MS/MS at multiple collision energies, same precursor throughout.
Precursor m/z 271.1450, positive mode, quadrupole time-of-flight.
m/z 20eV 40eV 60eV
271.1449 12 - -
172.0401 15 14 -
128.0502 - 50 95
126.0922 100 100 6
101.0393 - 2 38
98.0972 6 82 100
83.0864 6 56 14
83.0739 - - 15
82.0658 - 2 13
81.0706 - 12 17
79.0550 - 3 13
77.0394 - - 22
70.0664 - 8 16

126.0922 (C7H12NO+) is most intense at low collision energy but is overtaken by 98.0972 (C6H12N+) at high collision energy.
1. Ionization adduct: [M+H]+
2. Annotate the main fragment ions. 172.0401 C10H6NO2+, 128.0502 C9H6N+, 126.0922 C7H12NO+, 98.0972 C6H12N+, 83.0864 C6H11+, 83.0739 C5H9N+, 82.0658 C5H8N+, 81.0706 C6H9+
3. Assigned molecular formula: C16H18N2O2
4. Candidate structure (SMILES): O=C(Oc1cccc2cccnc12)N1CCCCCC1
